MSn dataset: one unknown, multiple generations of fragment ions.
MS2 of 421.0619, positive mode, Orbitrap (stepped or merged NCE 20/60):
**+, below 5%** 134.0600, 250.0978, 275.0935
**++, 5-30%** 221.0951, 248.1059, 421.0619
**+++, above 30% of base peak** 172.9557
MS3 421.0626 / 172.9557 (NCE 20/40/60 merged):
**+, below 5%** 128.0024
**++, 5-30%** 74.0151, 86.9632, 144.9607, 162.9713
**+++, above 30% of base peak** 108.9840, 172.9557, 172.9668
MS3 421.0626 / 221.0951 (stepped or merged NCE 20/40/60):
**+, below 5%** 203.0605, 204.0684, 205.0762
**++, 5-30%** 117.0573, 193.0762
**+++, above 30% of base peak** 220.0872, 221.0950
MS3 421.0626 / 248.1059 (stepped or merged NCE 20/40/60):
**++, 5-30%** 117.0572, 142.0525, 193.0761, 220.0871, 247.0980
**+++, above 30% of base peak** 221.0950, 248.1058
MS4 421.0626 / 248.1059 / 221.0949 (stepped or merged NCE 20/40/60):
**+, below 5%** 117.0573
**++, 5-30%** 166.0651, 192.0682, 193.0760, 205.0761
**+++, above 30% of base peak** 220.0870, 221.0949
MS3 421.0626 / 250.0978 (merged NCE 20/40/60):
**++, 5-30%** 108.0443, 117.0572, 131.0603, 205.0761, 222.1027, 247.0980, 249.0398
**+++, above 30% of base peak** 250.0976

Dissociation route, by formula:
C22H15Cl2N4O+, minus C15H12N4 gives C7H3Cl2O+
adduct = [M+H]+
formula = C22H14Cl2N4O
name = MD2-TLR4-IN-1
smiles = [nH]1nc(-c2ccc3[nH]ccc3c2)c2cc(NC(=O)c3c(Cl)cccc3Cl)ccc12
